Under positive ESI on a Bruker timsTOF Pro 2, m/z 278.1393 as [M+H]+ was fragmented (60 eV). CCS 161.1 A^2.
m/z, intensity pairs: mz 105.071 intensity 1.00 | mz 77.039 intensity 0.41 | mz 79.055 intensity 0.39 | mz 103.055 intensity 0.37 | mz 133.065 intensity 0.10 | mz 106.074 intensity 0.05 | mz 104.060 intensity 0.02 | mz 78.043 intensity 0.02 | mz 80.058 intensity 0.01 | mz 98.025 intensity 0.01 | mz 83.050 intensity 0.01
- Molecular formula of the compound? C15H19NO4
- Substructure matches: carboxylic acid, amide, alcohol, benzene ring, piperidine
- What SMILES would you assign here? Cc1cccc(C)c1C(=O)N1CCC(O)(C(=O)O)CC1
